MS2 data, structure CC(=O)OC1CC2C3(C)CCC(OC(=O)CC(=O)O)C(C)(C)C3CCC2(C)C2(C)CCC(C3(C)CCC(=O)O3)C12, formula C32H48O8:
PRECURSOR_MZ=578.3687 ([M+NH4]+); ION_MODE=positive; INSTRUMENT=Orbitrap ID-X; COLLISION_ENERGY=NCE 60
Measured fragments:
strong (>30%): 191.180 189.164 159.117 147.117 145.101 135.117 133.101 121.101 119.085 109.101 107.085 105.070 99.044 95.085 93.070 81.070
